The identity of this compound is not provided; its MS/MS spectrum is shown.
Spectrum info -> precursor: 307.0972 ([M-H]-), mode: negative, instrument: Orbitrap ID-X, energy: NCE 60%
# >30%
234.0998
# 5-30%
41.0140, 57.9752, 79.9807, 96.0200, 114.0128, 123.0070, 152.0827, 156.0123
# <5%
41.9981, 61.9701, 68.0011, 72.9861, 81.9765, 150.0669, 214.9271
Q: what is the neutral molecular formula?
C12H16N6O2S
Annotation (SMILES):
Cc1nnc(NC(=O)Cn2nc3n(c2=O)CCCCC3)s1
